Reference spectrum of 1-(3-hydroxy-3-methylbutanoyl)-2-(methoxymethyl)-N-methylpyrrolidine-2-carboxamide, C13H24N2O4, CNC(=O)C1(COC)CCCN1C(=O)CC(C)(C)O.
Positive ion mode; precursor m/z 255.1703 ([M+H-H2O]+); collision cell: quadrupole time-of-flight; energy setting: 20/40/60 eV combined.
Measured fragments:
Tall [30-100%]: 114.091
Medium [5-30%]: 80.049, 82.064, 83.048, 84.080, 97.066, 101.107, 173.128
Short [0-5%]: 115.062, 223.141
CCS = 158.6
